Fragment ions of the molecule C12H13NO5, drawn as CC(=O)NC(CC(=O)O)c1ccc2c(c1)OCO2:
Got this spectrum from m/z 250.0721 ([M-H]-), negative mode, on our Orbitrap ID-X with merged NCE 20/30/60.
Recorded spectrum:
41.9980,40 CNO-;58.0293,100 C2H4NO-;59.0133,5 C2H3O2-;117.0341,5 C8H5O-;208.0608,37 C10H10NO4-;250.0713,60 C12H12NO5-
